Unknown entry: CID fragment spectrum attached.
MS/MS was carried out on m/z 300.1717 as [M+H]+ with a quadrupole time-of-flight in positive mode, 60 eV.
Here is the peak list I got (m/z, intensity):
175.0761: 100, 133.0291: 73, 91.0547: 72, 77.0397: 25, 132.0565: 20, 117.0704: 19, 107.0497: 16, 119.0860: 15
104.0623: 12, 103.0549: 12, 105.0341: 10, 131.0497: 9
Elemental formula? C17H21N3O2. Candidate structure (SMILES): CC(C)n1cc(NC(=O)c2ccc3c(c2)CC(C)(C)O3)cn1.
